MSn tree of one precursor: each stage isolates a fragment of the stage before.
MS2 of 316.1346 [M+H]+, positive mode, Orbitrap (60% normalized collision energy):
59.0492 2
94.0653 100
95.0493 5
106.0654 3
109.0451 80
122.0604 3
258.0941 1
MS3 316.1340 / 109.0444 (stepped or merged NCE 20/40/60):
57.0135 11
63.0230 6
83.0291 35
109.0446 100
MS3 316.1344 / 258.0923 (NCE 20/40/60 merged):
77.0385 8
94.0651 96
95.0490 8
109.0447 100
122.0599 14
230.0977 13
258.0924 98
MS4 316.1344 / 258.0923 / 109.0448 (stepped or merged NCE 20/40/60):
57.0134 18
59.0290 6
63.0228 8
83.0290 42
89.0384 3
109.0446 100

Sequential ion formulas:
C18H19FNO3+, minus C11H13NO3 gives C7H6F+
C18H19FNO3+, minus C3H6O gives C15H13FNO2+, minus C8H7NO2 gives C7H6F+
{"formula": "C18H18FNO3", "smiles": "O=C(Cc1ccc(F)cc1)Nc1cccc(C2OCCCO2)c1"}
